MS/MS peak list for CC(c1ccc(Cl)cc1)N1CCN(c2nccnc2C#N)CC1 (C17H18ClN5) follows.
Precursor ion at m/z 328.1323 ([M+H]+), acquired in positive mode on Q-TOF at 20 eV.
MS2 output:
103.055;3 [C8H7+]
129.103;6
139.031;100 [C8H8Cl+]
147.067;3 [C7H7N4+]
190.110;49 [C9H12N5+]
328.133;2 [C17H19ClN5+]
Ion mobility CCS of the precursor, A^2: 181.1
